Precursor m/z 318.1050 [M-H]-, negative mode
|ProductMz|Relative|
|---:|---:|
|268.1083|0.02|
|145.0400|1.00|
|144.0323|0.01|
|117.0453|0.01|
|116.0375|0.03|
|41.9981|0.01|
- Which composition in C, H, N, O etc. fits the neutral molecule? C16H15F2N3O2
- Can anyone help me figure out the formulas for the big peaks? 145.0400 C8H5N2O-
- Key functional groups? amide; pyridine; piperidine
- Structure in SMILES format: C1CN(C(=O)c2cc3ccncc3c(=O)[nH]2)CCC12CC2(F)F
- Which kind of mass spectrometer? Orbitrap ID-X
- Collision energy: NCE 60%
